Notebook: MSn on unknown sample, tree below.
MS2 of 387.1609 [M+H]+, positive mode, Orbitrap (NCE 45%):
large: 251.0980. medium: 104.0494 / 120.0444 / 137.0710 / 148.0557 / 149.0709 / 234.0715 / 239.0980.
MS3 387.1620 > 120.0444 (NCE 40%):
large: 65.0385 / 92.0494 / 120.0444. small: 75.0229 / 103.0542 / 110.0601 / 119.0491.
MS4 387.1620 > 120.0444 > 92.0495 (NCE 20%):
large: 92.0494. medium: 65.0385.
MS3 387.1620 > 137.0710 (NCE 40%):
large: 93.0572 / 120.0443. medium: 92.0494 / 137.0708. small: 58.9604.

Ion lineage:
C23H20FN4O+ -(C16H14FN3)-> C7H6NO+ -(CO)-> C6H6N+
C23H20FN4O+ -(C16H11FN2)-> C7H9N2O+
- Chemical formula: C23H19FN4O
- Structure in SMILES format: O=C(Cc1cccnc1)NCc1cn(-c2ccccc2)nc1-c1ccc(F)cc1
